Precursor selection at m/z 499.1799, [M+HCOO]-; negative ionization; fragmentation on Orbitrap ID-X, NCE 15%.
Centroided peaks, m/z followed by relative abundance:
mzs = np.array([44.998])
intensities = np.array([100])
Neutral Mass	454.1816
Formula	C24H24F2N4O3
Smiles	CC(=O)N1CCN(C(=O)c2cn(Cc3ccc(F)cc3)nc2OCc2ccc(F)cc2)CC1
